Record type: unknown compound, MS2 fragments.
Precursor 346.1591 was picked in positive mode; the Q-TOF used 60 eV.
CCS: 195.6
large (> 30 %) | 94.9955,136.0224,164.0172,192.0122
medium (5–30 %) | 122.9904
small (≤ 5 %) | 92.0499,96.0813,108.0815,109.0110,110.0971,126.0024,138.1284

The [M+H]+ assignment implies a neutral mass of 346.1591 - 1.0073 = 345.1518 Da.
Even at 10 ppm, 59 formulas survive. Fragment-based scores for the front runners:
C15H24FN3O3S -1.2 ppm, 80%
C18H23N3O2S +2.1 ppm, 100%
C16H28NO3PS -2.7 ppm, 80%
C13H24ClN7S +4.6 ppm, 100%
C11H20FN9OS +6.6 ppm, 80%
Fragment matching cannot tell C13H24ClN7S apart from C18H23N3O2S; the correct formula is C18H23N3O2S (+2.1 ppm, RDBE 9).
Breaking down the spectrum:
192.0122 C9H6NO2S+, loss of C9H18N2
164.0172 C8H6NOS+, loss of C10H18N2O
136.0224 C7H6NS+, loss of C11H18N2O2
Identified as O=C(c1coc(-c2csc(C)n2)c1)N1CCC2(CCN(C)CC2)C1 (molecular formula C18H23N3O2S).
